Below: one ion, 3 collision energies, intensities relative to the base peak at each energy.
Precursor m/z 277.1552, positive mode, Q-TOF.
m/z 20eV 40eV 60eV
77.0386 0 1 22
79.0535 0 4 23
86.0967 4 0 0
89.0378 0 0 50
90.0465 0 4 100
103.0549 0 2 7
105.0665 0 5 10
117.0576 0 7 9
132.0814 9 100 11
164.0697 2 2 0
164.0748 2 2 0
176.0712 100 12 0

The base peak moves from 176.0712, C10H10NO2+, at the lowest energy to 90.0465, C7H6+, at the highest.
Adduct	[M+H]+
Fragments	176.0712 C10H10NO2+, 132.0814 C9H10N+, 90.0465 C7H6+, 89.0378 C7H5+, 79.0535 C6H7+, 77.0386 C6H5+
Formula	C15H20N2O3
Smiles	CCC(C)C(=O)NCc1ccc(N2CCOC2=O)cc1
Name	2-methyl-N-{[4-(2-oxo-1,3-oxazolidin-3-yl)phenyl]methyl}butanamide
